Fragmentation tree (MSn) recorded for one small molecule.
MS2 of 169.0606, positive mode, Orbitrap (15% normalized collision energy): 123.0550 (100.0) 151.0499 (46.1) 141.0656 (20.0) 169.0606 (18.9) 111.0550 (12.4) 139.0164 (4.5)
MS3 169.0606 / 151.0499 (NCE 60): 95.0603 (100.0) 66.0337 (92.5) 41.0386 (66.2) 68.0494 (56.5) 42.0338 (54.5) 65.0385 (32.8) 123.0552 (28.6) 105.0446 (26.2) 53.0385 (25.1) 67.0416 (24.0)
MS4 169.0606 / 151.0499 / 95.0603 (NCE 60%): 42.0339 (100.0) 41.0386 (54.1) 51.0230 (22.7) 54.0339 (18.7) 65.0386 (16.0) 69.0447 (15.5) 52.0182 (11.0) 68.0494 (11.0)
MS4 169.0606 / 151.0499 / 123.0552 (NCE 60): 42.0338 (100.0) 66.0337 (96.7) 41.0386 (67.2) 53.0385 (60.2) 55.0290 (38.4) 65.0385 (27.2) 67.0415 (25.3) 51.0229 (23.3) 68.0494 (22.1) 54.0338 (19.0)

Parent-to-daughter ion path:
C7H9N2O3+, minus H2O gives C7H7N2O2+, minus C2O2 gives C5H7N2+
C7H9N2O3+, minus H2O gives C7H7N2O2+, minus CO gives C6H7N2O+
{"adduct": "[M+H]+", "formula": "C7H8N2O3", "smiles": "Cc1ccc(=O)n(CC(=O)O)n1"}
